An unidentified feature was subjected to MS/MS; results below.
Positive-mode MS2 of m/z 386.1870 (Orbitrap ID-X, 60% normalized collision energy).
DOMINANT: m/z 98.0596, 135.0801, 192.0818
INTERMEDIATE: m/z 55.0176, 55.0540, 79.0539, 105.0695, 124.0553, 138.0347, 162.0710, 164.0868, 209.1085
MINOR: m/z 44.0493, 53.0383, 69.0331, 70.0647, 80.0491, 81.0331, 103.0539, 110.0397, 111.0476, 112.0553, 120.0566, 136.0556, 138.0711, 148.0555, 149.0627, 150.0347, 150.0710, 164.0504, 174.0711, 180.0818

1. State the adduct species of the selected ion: [M+H]+
2. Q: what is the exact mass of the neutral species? 385.1802
3. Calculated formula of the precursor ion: C21H25FN3O3+
4. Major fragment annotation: 192.0818 C11H11FNO+, 135.0801 C9H11O+, 124.0553 C7H7FN+, 105.0695 C8H9+, 98.0596 C5H8NO+
5. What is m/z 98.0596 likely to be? C5H8NO+
6. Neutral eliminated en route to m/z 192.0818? C10H14N2O2
7. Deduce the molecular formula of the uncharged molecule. C21H24FN3O3
8. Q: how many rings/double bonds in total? 11
9. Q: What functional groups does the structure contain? lactam; methoxy; urea; benzene ring; aryl fluoride
10. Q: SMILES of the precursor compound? COc1ccc(CCNC(=O)NCC2CC(=O)N(c3ccc(F)cc3)C2)cc1
